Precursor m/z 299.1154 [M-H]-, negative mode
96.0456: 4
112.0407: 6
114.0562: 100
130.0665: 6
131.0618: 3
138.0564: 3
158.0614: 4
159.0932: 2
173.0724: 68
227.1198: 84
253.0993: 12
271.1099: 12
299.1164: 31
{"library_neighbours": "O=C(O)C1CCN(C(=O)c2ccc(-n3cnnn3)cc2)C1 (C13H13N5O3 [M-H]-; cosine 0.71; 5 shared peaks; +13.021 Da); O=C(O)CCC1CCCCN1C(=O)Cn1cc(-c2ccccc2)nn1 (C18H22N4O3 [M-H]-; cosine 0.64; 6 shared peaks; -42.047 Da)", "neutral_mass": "300.1222", "candidate_formulas": "C15H16N4O3 (+1.5 ppm), C13H18F2N4S (+2.2 ppm), C11H20F3N2O2P (+4.1 ppm), C10H17ClN8O (+4.3 ppm); 18 CHNOPSFCl formulas within 5 ppm", "formula": "C15H16N4O3", "smiles": "Cc1cccc(-n2cc(C(=O)N3CCC(C(=O)O)C3)nn2)c1", "instrument": "Orbitrap ID-X", "collision_energy": "20% (normalized)"}
